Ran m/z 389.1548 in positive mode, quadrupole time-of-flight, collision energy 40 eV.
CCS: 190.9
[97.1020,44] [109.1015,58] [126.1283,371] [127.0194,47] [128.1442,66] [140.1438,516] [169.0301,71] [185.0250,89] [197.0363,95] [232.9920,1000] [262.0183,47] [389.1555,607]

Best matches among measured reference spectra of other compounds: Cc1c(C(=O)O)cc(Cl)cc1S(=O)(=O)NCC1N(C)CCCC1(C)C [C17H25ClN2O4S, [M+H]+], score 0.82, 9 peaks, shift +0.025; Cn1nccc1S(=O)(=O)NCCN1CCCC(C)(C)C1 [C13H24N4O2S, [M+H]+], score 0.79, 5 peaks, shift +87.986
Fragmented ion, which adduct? [M+H]+
Exact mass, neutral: 388.1468
Formulas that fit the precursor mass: C10H25FN8O3S2 (0.0 ppm), C17H25FN2O5S (+1.8 ppm), C19H27Cl2FN2O (-2.4 ppm), C17H32Cl2FO2P (-6.6 ppm); 125 CHNOPSFCl formulas within 10 ppm
Write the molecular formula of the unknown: C17H25FN2O5S
Substructures: carboxylic acid, tertiary amine, sulfonamide, benzene ring, piperidine, aryl fluoride
Elucidated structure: CN1CCCC(C)(C)C1CNS(=O)(=O)c1ccc(OCC(=O)O)c(F)c1
